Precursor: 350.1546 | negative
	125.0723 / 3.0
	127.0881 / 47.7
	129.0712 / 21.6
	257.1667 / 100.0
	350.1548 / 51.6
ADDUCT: [M-H]-
CANDIDATE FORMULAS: C11H24F3N3O6 (+0.4 ppm), C17H25N3O3S (+0.6 ppm), C19H26ClNO3 (+5.0 ppm), C14H29N3O3S2 (-9.0 ppm); 49 CHNOPSFCl formulas within 10 ppm
FORMULA: C17H25N3O3S
FRAGMENTS: 257.1667 C16H21N2O-, 129.0712 C10H9-, 127.0881 C6H11N2O-
SMILES: CNS(=O)(=O)N1CCC(C(=O)NC2CCc3cc(C)ccc32)CC1
INSTRUMENT: Bruker timsTOF Pro 2
COLLISION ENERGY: 20/40/60 eV combined
CCS: 185.5
